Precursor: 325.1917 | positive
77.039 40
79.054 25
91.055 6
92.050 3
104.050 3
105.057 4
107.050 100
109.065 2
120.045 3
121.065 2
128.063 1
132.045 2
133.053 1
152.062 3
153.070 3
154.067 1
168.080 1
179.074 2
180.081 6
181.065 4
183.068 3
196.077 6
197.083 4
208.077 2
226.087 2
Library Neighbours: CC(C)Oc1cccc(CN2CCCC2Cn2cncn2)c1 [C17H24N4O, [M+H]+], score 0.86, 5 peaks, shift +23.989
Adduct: [M+H]+
Candidate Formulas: C20H24N2O2 (+2.0 ppm), C18H29O3P (-3.1 ppm), C16H30ClFO3 (-7.2 ppm); 27 CHNOPSFCl formulas within 10 ppm
Formula: C20H24N2O2
Precursor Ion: C20H25N2O2+
Fragments: 107.050 C7H7O+; 79.054 C6H7+; 77.039 C6H5+
Smiles: CC(C)Oc1ccccc1CNc1ccc(C(=O)NC2CC2)cc1
Instrument: Bruker timsTOF Pro 2
Collision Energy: 60 eV
Ccs: 188.4
